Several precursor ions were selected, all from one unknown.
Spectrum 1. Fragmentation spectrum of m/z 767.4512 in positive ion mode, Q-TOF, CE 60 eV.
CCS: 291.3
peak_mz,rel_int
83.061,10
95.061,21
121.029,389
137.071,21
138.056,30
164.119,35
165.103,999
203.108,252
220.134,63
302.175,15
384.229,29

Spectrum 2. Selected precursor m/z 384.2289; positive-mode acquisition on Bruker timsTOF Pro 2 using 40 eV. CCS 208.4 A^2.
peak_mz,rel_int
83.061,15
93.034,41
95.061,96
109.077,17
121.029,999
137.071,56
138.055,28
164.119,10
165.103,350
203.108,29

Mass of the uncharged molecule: 383.2220 from 767.4512 as [2M+H]+; 383.2216 from 384.2289 as [M+H]+.
1. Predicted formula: C22H29N3O3
2. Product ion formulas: from the [M+H]+ precursor, 165.103 C9H13N2O+, 137.071 C7H9N2O+, 121.029 C7H5O2+, 95.061 C5H7N2+, 93.034 C6H5O+
3. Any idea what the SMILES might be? C1CCCC(Oc2ccc(C(=O)NC3CCCOC3c3cnn(C)c3)cc2)C1
